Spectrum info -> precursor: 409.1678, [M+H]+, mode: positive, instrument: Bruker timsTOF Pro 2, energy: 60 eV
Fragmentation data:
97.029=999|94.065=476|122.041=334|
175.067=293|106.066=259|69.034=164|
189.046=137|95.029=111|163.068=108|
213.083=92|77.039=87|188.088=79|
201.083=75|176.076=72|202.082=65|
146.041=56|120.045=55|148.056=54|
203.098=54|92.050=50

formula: C22H21FN4O3
smiles: O=C(CNC(=O)C1CCOC1c1cnn(-c2ccccc2F)c1)Nc1ccccc1
